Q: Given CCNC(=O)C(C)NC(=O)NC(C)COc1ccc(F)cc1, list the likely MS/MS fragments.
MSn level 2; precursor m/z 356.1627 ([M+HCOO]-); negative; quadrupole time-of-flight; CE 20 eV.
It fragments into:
111.025[100] = C6H4FO-
198.124[13] = C9H16N3O2-
310.157[10] = C15H21FN3O3-
141.067[3] = C6H9N2O2-
115.087[3] = C5H11N2O-
